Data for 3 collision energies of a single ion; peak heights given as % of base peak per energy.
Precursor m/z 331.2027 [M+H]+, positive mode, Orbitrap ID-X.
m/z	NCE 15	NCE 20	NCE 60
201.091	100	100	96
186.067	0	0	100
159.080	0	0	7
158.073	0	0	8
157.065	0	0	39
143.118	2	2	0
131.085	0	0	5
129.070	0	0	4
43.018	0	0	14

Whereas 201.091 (C13H13O2+) is the most intense fragment under gentle conditions, 186.067 (C12H10O2+) prevails under harsh ones.
- Annotate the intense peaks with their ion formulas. 201.091 C13H13O2+, 186.067 C12H10O2+, 157.065 C11H9O+, 43.018 C2H3O+
- What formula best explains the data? C19H26N2O3
- Write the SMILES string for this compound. CC(O)c1ccc(-c2ccc(CNCCN3CCOCC3)o2)cc1
